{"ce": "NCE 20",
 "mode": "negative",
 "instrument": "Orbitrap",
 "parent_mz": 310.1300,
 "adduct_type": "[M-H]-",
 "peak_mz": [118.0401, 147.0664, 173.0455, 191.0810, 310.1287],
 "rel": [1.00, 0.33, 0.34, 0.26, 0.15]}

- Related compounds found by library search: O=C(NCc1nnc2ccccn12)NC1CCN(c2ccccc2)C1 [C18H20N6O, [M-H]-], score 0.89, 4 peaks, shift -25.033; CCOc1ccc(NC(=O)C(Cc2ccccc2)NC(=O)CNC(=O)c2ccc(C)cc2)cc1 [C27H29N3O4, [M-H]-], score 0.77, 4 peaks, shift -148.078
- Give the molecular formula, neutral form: C16H17N5O2
- Peak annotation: 173.0455 C8H5N4O-, 147.0664 C7H7N4-, 118.0401 C6H4N3-
- Inferred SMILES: COc1ccc(CNC(=O)NCc2nnc3ccccn23)cc1
